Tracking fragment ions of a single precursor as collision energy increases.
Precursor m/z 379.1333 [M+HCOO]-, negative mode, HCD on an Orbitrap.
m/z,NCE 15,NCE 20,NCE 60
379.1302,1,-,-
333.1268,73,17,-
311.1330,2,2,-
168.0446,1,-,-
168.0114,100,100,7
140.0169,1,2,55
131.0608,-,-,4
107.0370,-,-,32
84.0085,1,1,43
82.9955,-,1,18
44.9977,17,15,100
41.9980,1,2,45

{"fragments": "333.1268 C17H21N2O3S-, 140.0169 C6H6NOS-, 107.0370 C6H5NO-, 84.0085 C3H2NO2-, 82.9955 C4H3S-, 41.9980 CNO-", "formula": "C17H22N2O3S", "smiles": "CCCCOc1ccc(NC(=O)NCC(O)c2cccs2)cc1"}
